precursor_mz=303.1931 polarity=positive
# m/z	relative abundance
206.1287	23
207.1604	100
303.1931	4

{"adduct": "[M+H]+", "neutral_mass": "302.1855", "formula": "C15H22N6O", "fragments": "207.1604 C11H19N4+, 206.1287 C11H16N3O+", "smiles": "Cn1c(C)nnc1CN1CCC(COc2ncccn2)CC1", "instrument": "Orbitrap ID-X", "collision_energy": "NCE 15"}
